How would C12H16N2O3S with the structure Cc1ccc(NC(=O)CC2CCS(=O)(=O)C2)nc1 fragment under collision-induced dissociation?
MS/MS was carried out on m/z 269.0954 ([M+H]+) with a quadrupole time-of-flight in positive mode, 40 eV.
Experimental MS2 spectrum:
mz,rel_int,Ion
92.050,37.7,C6H6N+
109.077,100.0,C6H9N2+
110.061,7.5,C6H8NO+
133.033,30.7,C5H9O2S+
135.056,4.7,C7H7N2O+
147.092,8.3,C9H11N2+
161.027,5.4,C6H9O3S+
175.088,18.5,C10H11N2O+
CCS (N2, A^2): 158.1
